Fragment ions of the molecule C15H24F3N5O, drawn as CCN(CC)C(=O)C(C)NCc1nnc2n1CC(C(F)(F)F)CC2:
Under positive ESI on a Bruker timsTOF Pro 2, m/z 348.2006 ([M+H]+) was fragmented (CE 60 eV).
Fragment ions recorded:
{204.075, 999}; {86.096, 950}; {192.075, 607}; {130.047, 222}; {103.036, 108}; {152.063, 96}; {172.069, 89}; {176.068, 50}; {132.057, 38}
Ion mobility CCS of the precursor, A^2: 179.0
